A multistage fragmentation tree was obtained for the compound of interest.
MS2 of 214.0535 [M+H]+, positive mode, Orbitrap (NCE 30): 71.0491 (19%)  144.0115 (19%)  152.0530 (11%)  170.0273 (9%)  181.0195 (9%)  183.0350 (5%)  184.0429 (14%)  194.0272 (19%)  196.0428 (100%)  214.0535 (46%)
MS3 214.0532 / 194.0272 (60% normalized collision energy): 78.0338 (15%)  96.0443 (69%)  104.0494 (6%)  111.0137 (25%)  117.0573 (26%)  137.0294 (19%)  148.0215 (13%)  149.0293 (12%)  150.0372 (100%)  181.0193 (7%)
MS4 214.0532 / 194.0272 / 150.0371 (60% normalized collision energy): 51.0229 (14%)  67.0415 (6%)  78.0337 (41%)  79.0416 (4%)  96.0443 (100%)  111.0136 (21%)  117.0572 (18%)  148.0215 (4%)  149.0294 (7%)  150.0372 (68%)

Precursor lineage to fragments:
C9H12NO3S+, minus H4O gives C9H8NO2S+, minus CO2 gives C8H8NS+
FORMULA: C9H11NO3S
SMILES: Cc1nc(C2CCCO2)sc1C(=O)O
